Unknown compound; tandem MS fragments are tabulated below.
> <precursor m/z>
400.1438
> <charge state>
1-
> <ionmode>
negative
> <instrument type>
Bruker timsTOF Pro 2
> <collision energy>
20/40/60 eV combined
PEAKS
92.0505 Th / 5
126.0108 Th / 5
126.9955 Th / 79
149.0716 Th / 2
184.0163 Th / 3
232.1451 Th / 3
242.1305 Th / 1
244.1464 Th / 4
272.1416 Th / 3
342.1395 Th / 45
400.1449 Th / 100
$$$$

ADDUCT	[M-H]-
FORMULA	C21H24ClN3O3
SMILES	O=C(CN1CCC(NC(=O)COc2ccc(Cl)cc2)CC1)Nc1ccccc1
